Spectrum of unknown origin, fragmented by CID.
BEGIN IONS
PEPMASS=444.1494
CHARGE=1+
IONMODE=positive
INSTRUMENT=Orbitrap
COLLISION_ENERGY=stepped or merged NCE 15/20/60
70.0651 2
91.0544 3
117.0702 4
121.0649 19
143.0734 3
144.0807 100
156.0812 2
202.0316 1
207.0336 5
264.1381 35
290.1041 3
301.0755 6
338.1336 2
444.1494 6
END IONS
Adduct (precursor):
[M+H]+
So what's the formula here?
C24H21N5O2S
Give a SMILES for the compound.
COc1cccc(CSc2nc3nccnc3c(=O)n2CCc2c[nH]c3ccccc23)c1
Can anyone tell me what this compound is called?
3-[2-(1H-INDOL-3-YL)ETHYL]-2-[(3-METHOXYBENZYL)SULFANYL]-4(3H)-PTERIDINONE
